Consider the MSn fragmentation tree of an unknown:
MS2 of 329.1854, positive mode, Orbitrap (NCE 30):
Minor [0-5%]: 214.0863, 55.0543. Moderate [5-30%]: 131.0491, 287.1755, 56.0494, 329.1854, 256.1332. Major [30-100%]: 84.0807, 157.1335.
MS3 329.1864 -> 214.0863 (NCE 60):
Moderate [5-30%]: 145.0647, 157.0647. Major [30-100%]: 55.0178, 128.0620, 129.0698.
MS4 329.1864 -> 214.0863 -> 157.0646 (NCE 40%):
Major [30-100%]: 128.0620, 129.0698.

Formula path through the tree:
C19H25N2O3+ -(C6H13NO)-> C13H12NO2+ -(C2H3NO)-> C11H9O+
Adduct	[M+H]+
Formula	C19H24N2O3
Smiles	CC(=O)N(C)C1CCN(C(=O)CCc2cc3ccccc3o2)CC1
